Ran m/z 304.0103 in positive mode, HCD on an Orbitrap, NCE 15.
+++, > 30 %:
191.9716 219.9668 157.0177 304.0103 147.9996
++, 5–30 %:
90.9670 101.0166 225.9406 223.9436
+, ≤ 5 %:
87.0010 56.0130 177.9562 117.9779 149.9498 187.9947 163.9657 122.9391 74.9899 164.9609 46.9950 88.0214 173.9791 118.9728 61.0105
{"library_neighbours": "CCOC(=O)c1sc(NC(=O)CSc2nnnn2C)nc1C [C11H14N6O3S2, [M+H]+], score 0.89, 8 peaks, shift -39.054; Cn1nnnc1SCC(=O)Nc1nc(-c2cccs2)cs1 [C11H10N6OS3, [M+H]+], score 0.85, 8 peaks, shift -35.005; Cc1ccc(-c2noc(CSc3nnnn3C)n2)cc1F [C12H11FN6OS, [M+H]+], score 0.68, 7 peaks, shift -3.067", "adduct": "[M+H]+", "formula": "C7H9N7OS3", "name": "N-[5-(methylsulfanyl)-1,3,4-thiadiazol-2-yl]-2-[(1-methyl-1H-tetrazol-5-yl)sulfanyl]acetamide", "smiles": "CSc1nnc(NC(=O)CSc2nnnn2C)s1"}
